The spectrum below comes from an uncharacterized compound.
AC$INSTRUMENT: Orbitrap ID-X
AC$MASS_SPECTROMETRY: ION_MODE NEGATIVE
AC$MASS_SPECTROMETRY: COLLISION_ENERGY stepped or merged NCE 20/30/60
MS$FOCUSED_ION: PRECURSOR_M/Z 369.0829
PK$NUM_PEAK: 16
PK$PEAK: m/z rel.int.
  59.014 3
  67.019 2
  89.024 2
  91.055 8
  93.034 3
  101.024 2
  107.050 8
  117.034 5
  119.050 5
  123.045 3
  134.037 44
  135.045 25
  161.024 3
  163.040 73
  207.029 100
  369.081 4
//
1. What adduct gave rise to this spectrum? [M-H]-
2. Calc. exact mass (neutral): 370.0900
3. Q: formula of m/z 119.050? C8H7O-
4. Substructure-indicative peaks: 163.040 = coumarate, 59.014 = acetate or sugar cross-ring ion
5. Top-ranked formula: C16H18O10
6. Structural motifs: carboxylic acid; alcohol; glycoside; benzene ring
7. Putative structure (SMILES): O=C(O)C=Cc1cc2c(cc1OC1OC(CO)C(O)C(O)C1O)OCO2
8. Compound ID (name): Thyrsifloside
